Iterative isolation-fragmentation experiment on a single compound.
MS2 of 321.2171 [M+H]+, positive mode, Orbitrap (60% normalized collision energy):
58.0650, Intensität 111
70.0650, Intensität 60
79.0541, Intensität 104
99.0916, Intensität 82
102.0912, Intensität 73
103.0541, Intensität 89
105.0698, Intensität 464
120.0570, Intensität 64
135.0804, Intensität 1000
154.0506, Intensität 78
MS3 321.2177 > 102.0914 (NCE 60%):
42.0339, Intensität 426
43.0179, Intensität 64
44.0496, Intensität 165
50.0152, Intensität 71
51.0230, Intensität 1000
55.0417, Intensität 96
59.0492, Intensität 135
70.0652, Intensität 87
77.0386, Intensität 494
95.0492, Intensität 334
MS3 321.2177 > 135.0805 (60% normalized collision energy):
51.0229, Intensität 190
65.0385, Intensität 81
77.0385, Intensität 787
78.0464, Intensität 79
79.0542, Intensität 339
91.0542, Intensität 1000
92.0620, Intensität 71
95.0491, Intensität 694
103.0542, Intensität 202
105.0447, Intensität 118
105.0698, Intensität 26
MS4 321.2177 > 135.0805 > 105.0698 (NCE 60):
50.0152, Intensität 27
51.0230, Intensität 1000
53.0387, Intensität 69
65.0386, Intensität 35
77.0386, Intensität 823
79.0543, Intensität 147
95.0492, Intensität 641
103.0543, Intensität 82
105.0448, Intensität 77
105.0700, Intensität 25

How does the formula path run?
C18H29N2O3+ -(C13H17NO2)-> C5H12NO+
C18H29N2O3+ -(C9H18N2O2)-> C9H11O+ -(CH2O)-> C8H9+
formula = C18H28N2O3
name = 1-[4-(2-methoxyethyl)-1,4-diazepan-1-yl]-2-(3-methoxyphenyl)propan-1-one
smiles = COCCN1CCCN(C(=O)C(C)c2cccc(OC)c2)CC1
